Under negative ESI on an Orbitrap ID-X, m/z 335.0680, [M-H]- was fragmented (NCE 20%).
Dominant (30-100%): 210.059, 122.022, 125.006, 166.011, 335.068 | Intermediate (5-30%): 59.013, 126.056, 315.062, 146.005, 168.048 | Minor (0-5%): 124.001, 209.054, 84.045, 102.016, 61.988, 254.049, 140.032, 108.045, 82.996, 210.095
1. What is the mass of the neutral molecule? 336.0755
2. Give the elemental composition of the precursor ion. C13H14F3N2O3S-
3. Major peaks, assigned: 315.062 C13H13F2N2O3S-, 210.059 C10H12NO2S-, 146.005 C5H2F2NO2-, 126.056 C6H8NO2-, 122.022 C4H3F3N-
4. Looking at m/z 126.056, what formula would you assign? C6H8NO2-
5. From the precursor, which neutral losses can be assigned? FH (hydrogen fluoride) to 315.062
6. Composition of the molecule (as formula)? C13H15F3N2O3S
7. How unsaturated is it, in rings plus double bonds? 6
8. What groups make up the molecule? amide; morpholine; thiophene; trifluoromethyl
9. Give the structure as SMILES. O=C(CC(=O)N1CCOC(c2cccs2)C1)NCC(F)(F)F
